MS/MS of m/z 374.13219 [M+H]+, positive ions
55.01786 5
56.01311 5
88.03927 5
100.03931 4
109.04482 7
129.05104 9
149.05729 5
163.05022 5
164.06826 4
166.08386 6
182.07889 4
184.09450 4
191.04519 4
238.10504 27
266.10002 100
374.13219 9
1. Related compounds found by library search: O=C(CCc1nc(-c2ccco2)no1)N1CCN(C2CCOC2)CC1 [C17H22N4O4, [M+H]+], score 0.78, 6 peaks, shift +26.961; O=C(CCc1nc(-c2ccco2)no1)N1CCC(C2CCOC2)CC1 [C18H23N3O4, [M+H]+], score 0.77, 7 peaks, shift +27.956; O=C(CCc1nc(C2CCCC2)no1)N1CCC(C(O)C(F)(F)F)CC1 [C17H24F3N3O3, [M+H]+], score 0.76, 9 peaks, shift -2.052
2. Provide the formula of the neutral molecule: C16H18F3N3O4
3. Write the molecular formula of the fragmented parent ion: C16H19F3N3O4+
4. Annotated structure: c1(-c2noc(CCC(=O)N3CCCC(O)(C(F)(F)F)CC3)n2)ccoc1
5. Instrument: Orbitrap ID-X, MSn scans merged into one pseudo-MS2
6. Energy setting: NCE 20/30/40/60 merged
